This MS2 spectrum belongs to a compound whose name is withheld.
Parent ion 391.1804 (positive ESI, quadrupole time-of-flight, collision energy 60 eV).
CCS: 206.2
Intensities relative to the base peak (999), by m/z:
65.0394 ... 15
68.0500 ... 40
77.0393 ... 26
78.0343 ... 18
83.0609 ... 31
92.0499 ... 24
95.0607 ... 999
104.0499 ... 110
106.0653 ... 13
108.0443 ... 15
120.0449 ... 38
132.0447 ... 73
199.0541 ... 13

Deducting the [M+H]+ adduct from the precursor gives 391.1804 - 1.0073 = 390.1731 Da.
Accurate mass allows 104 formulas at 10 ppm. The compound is C19H26N4O3S (+1.4 ppm, 9 rings plus double bonds).
Interpreting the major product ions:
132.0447 C8H6NO+, loss of C11H21N3O2S
120.0449 C7H6NO+, loss of C12H21N3O2S
104.0499 C7H6N+, loss of C12H21N3O3S
95.0607 C5H7N2+, loss of C14H20N2O3S
83.0609 C4H7N2+, loss of C15H20N2O3S
68.0500 C4H6N+, loss of C15H21N3O3S
Substructures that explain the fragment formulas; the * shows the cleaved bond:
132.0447 *CC(=O)Nc1ccc(*)cc1
120.0449 *C(=O)Nc1ccc(*)cc1
95.0607 *Cn1cc(C)cn1
83.0609 *n1cc(C)cn1
In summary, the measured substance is Cc1cnn(CC(=O)Nc2ccc(S(=O)(=O)N(C)C3CCCCC3)cc2)c1, of composition C19H26N4O3S.
